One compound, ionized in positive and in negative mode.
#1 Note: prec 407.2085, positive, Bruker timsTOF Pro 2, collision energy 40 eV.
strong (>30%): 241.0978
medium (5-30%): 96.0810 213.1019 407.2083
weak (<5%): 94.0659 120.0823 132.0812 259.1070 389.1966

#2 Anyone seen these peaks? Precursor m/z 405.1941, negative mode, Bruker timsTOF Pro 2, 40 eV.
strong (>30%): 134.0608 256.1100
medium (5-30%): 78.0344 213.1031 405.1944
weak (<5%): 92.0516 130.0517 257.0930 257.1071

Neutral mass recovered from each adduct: 406.2012 from 407.2085 as [M+H]+, 406.2014 from 405.1941 as [M-H]-.
1. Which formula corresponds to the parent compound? C23H26N4O3
2. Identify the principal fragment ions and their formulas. from the [M+H]+ precursor, 241.0978 C14H13N2O2+; 213.1019 C13H13N2O+; 132.0812 C9H10N+
3. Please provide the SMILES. O=C(NCC(CO)Cc1cccnc1)c1ccc2c(=O)n3c(nc2c1)CCCCC3
